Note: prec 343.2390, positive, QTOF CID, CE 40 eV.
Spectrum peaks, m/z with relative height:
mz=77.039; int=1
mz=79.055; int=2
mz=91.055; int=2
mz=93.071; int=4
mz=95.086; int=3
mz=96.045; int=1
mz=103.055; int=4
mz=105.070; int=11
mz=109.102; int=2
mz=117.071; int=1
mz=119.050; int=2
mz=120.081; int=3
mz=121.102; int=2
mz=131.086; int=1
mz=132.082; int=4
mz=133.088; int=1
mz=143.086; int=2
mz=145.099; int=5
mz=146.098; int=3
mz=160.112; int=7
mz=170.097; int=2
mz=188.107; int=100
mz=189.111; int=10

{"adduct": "[M+H]+", "formula": "C21H30N2O2", "groups": "lactam; secondary amine; benzene ring", "smiles": "O=C1CCCN1Cc1ccc(CNC2CCOCC23CCCC3)cc1", "name": "1-({4-[({7-oxaspiro[4.5]decan-10-yl}amino)methyl]phenyl}methyl)pyrrolidin-2-one"}
